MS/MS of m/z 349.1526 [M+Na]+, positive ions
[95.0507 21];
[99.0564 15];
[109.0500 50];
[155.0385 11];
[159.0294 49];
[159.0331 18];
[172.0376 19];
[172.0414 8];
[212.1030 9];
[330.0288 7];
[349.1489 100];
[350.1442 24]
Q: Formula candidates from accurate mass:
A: C19H22N2O3 (+1.0 ppm), C12H22N8OS (-1.1 ppm), C17H27O4P (-4.0 ppm); 41 CHNOPSFCl formulas within 10 ppm
Q: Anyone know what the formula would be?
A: C19H22N2O3
Q: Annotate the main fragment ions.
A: 172.0376 C8H7NNaO2+, 159.0331 C9H5NO2+, 159.0294 C7H6NNaO2+, 109.0500 C4H8NNaO+, 95.0507 C6H7O+
Q: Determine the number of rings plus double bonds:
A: 10
Q: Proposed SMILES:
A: CC(CCc1ccccc1)NC(=O)COc1ccccc1C(N)=O
Q: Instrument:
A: Bruker timsTOF Pro 2
Q: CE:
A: 40 eV
Q: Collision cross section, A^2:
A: 180.3
